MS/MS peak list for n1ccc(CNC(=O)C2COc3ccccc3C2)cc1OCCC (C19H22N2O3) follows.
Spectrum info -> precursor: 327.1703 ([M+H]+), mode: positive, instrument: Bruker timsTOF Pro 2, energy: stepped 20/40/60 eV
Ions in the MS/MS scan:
**s (30-100%)** 105.0705 [C8H9+] / 125.0714 [C6H9N2O+] / 133.0653 [C9H9O+] / 285.1245 [C16H17N2O3+] / 327.1712 [C19H23N2O3+]
**m (5-30%)** 77.0395 [C6H5+] / 79.0551 [C6H7+] / 80.0503 [C5H6N+] / 96.0451 [C5H6NO+] / 103.0549 [C8H7+] / 107.0515 [C7H7O+] / 108.0451 [C6H6NO+]
**w (0-5%)** 78.0357 [C5H4N+] / 179.0819 [C9H11N2O2+]
CCS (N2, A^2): 176.7
